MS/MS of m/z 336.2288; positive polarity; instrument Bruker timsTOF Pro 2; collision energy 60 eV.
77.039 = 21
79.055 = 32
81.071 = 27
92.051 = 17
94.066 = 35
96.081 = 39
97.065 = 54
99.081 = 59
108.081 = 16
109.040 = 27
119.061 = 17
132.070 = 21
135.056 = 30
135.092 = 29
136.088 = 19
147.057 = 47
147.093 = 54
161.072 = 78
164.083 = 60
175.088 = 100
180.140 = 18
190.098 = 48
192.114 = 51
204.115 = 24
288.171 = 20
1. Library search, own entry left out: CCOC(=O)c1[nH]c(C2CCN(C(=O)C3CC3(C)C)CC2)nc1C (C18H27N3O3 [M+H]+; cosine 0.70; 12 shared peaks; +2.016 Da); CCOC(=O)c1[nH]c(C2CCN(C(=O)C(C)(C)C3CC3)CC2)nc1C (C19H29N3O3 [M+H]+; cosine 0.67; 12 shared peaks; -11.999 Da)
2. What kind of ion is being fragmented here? [M+H]+
3. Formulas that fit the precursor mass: C18H29N3O3 (+1.9 ppm), C16H34NO4P (-3.0 ppm), C13H30ClN7O (+4.4 ppm), C13H27F2N7O (-8.9 ppm); 16 CHNOPSFCl formulas within 10 ppm
4. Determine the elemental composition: C18H29N3O3
5. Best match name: ethyl 4-methyl-2-{1-[(oxan-4-yl)methyl]piperidin-4-yl}-1H-imidazole-5-carboxylate
6. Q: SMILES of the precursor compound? CCOC(=O)c1[nH]c(C2CCN(CC3CCOCC3)CC2)nc1C
